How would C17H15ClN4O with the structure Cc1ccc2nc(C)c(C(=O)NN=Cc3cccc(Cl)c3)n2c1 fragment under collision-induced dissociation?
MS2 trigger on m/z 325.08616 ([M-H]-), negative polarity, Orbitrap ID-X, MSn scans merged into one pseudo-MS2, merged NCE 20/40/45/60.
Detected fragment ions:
{"mz_array": [41.99801,90.03491,145.07699,150.99542,170.07207,297.07948,325.08594], "intensity_array": [191,21,383,291,605,20,1000]}
